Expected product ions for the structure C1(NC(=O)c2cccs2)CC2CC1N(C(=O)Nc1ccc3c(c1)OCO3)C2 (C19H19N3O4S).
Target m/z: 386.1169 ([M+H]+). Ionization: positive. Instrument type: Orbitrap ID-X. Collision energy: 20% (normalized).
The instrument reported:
# Product m/z,I,assignment
96.081,0.03,C6H10N+
110.990,0.03,C5H3OS+
128.016,0.03,C5H6NOS+
164.034,0.10,C8H6NO3+
193.061,0.02,C9H9N2O3+
249.070,1.00,C12H13N2O2S+
259.108,0.06,C14H15N2O3+
386.117,0.53,C19H20N3O4S+
